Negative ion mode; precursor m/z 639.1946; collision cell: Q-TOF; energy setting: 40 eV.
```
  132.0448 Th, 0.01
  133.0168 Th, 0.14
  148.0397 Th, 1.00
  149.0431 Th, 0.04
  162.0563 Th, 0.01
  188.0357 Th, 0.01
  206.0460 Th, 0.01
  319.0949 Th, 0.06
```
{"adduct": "[2M-H]-", "formula": "C15H16N2O6", "rdbe": "9", "groups": "carboxylic acid, amide, methoxy, nitrile, benzene ring, morpholine", "smiles": "COc1cc(C#N)ccc1OCC(=O)N1CCOCC1C(=O)O"}
